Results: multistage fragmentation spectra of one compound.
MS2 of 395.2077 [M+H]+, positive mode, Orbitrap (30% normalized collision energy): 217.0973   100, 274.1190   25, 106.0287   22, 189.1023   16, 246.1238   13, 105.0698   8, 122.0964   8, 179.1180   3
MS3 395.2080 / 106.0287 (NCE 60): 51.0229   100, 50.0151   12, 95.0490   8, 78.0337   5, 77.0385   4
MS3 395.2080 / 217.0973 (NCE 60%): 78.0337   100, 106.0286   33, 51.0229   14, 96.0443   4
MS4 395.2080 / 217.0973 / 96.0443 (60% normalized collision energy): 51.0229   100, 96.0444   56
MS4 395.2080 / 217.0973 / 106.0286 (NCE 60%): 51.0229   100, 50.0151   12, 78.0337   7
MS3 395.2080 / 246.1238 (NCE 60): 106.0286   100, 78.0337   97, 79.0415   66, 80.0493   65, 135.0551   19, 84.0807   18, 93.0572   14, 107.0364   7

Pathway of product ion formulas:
C22H27N4O3+, minus C16H23N3O2 gives C6H4NO+
C22H27N4O3+, minus C10H14N2O gives C12H13N2O2+, minus C7H7NO gives C5H6NO+
C22H27N4O3+, minus C10H14N2O gives C12H13N2O2+, minus C6H9NO gives C6H4NO+
C22H27N4O3+, minus C9H11NO gives C13H16N3O2+
FORMULA: C22H26N4O3
SMILES: O=C(CNC(=O)C1CCCN(C(=O)c2ccncc2)C1)NCCc1ccccc1
